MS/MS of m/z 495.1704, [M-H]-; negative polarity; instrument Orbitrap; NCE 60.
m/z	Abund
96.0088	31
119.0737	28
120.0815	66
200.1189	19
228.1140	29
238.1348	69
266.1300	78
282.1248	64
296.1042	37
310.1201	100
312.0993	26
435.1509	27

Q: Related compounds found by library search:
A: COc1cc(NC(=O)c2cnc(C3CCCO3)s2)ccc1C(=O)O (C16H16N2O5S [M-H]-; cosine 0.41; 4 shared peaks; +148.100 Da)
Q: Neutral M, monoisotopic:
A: 496.1780
Q: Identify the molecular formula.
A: C25H28N4O5S
Q: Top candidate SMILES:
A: CCCc1nn2c(c1-c1ccc(OC)c(S(=O)(=O)Nc3ccc(CC)cc3)c1)NC(=O)CCC2=O
